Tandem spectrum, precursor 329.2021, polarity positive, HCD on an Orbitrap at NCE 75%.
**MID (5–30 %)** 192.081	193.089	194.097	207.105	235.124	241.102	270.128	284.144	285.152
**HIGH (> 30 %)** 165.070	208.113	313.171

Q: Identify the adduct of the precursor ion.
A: [M]+
Q: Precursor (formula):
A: C23H25N2+
Q: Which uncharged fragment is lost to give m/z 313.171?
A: CH4
Q: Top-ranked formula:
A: C23H25N2+
Q: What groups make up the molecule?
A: aniline nitrogen, benzene ring
Q: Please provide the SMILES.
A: CN(C)c1ccc(C(=C2C=CC(=[N+](C)C)C=C2)c2ccccc2)cc1
Q: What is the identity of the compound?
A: Malachite green cation
